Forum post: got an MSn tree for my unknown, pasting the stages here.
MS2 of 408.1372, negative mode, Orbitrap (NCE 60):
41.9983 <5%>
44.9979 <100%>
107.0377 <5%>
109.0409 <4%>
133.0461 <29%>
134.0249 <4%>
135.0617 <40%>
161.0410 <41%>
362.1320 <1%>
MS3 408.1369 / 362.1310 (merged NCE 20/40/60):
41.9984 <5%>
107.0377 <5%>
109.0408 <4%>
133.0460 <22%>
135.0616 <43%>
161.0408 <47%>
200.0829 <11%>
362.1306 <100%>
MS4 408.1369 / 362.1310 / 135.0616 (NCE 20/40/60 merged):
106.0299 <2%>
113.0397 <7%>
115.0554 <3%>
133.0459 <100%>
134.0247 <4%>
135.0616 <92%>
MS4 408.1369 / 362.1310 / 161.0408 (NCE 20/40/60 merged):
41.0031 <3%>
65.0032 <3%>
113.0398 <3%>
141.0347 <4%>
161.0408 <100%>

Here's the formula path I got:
C22H19FN3O4-, minus CH2O2 gives C21H17FN3O2-, minus C12H9N3O2 gives C9H8F-
C22H19FN3O4-, minus CH2O2 gives C21H17FN3O2-, minus C11H11N3O gives C10H6FO-
{"adduct": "[M+HCOO]-", "formula": "C21H18FN3O2", "smiles": "Cc1ccnc(Oc2ccc(NC(=O)C3CC3c3ccc(F)cc3)cc2)n1", "name": "2-(4-fluorophenyl)-N-{4-[(4-methylpyrimidin-2-yl)oxy]phenyl}cyclopropane-1-carboxamide"}
